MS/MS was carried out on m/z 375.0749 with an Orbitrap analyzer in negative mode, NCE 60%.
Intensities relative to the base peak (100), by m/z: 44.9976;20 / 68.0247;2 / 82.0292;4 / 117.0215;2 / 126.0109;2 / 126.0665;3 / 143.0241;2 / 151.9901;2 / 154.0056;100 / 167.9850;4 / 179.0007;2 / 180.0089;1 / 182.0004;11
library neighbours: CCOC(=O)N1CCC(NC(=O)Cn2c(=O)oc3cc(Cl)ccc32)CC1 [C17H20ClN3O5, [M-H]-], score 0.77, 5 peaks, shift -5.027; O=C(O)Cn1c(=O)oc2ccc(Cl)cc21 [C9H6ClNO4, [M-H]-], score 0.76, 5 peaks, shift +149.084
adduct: [M+HCOO]-
candidate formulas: C16H15N2O4P (-0.7 ppm), C17H15ClN2O3 (-1.3 ppm), C13H13F3N4OS (+1.5 ppm), C13H16FN2O5P (-4.2 ppm); 41 CHNOPSFCl formulas within 5 ppm
formula: C17H15ClN2O3
smiles: CC(NC(=O)Cn1c(=O)oc2ccc(Cl)cc21)c1ccccc1
